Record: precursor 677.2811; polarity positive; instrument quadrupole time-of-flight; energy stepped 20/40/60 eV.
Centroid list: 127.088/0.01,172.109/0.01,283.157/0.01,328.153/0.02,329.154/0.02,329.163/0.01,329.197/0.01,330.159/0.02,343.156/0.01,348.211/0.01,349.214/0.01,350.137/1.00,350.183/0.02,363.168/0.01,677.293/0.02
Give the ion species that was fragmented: [2M+Na]+. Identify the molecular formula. C19H21NO4. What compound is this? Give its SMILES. Cc1cc(C(=O)N2CCC(C(=O)O)(c3ccccc3)CC2)oc1C.
